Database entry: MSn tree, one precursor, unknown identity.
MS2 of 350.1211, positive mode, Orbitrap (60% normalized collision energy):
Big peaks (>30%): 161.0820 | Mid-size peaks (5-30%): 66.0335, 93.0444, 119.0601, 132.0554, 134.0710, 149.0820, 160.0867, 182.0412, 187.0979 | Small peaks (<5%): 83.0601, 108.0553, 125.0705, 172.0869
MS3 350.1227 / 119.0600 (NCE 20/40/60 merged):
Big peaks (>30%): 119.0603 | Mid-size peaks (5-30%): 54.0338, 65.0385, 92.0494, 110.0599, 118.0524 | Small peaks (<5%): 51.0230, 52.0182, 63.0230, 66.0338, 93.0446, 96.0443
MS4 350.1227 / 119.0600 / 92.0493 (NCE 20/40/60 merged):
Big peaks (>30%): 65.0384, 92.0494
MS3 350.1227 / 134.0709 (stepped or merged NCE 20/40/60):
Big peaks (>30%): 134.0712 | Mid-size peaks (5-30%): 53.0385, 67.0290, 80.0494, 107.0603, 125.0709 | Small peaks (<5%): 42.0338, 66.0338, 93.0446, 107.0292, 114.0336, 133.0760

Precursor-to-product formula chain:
C16H15F3N5O+, minus C9H8F3N3O gives C7H7N2+, minus CHN gives C6H6N+
C16H15F3N5O+, minus C9H7F3N2O gives C7H8N3+
PRECURSOR_TYPE: [M+H]+. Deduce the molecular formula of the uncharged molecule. C16H14F3N5O. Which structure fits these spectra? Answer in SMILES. Cc1cc(N2CC(Oc3ccnc(C(F)(F)F)c3)C2)n2nccc2n1.
